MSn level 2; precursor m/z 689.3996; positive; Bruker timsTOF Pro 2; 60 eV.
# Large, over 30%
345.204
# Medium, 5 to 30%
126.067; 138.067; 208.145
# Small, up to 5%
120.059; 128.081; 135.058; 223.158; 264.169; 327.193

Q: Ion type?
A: [2M+H]+
Q: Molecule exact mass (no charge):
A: 344.1961
Q: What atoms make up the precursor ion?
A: C34H49N12O4+
Q: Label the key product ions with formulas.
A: 345.204 C17H25N6O2+; 327.193 C17H23N6O+; 208.145 C11H18N3O+; 138.067 C6H8N3O+; 126.067 C5H8N3O+
Q: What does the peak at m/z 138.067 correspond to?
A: C6H8N3O+
Q: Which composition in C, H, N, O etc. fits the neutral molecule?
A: C17H24N6O2
Q: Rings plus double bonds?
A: 9
Q: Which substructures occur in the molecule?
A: amide
Q: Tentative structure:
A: Cc1cc(C(=O)NC2CCCCC2Cc2nn(C)c(=O)n2C)cnn1
